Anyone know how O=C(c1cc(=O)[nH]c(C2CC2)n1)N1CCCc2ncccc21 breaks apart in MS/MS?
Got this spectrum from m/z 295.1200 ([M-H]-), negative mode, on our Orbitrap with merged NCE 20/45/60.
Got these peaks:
# Big peaks
295.1200
# Mid-size peaks
41.9981 65.9981 66.0344 135.0559 267.1247
# Small peaks
134.0481 173.0715
